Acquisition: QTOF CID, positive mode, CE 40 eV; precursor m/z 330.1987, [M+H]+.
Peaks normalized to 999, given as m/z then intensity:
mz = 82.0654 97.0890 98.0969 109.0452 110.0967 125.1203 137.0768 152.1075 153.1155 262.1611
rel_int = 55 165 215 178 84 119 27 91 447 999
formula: C19H24FN3O
smiles: CC(Cc1cccc(F)c1)C(=O)N1CCCCC1Cn1cccn1
name: 3-(3-fluorophenyl)-2-methyl-1-{2-[(1H-pyrazol-1-yl)methyl]piperidin-1-yl}propan-1-one
